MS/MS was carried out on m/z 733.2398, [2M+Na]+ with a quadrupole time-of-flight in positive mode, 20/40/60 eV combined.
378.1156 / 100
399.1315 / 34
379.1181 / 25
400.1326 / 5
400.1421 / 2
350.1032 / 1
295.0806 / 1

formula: C15H16F3N5O2
